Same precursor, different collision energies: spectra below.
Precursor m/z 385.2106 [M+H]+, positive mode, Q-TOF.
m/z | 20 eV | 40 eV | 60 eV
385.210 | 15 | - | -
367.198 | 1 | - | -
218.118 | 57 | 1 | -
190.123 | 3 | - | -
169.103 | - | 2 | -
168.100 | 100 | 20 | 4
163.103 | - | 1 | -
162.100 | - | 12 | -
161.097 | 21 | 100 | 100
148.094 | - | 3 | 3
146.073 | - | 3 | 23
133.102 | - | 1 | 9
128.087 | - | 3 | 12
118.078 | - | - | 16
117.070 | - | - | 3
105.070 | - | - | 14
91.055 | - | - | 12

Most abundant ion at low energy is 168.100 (C7H13F3N+); at high energy it is 161.097 (C11H13O+).
Determine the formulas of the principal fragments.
218.118 C13H16NO2+, 168.100 C7H13F3N+, 161.097 C11H13O+, 146.073 C10H10O+, 128.087 C7H11FN+, 118.078 C9H10+
What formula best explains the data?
C20H27F3N2O2
Can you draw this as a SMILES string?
CC(C)(C)c1ccc(C(=O)NCC(=O)N2CCC(C(F)(F)F)C2(C)C)cc1
Which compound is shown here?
4-tert-butyl-N-{2-[2,2-dimethyl-3-(trifluoromethyl)pyrrolidin-1-yl]-2-oxoethyl}benzamide
